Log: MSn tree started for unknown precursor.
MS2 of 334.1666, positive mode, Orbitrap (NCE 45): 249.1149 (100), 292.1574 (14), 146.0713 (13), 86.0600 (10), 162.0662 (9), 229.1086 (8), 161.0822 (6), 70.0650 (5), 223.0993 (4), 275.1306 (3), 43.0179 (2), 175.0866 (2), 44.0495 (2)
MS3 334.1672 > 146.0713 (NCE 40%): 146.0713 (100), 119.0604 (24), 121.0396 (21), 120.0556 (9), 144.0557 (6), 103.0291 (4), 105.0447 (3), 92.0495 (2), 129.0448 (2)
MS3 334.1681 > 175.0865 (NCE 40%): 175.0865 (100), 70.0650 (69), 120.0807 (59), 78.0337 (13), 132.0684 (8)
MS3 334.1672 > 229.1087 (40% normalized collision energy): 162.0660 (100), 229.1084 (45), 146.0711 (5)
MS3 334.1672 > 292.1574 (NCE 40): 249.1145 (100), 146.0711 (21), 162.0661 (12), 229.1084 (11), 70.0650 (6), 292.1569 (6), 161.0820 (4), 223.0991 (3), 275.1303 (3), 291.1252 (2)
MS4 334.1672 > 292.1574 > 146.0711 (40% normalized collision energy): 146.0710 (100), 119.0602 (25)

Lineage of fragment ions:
C16H21FN5O2+ -(C8H13FN2O2)-> C8H8N3+
C16H21FN5O2+ -(C6H10FN3O)-> C10H11N2O+
C16H21FN5O2+ -(C4H8FNO)-> C12H13N4O+
C16H21FN5O2+ -(C2H2O)-> C14H19FN5O+ -(C6H11FN2O)-> C8H8N3+
The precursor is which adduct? [M+H]+. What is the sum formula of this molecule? C16H20FN5O2. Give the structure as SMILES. C1CN(c2cc(-c3noc(C(C)(C)F)n3)ccn2)CCN1C(C)=O.
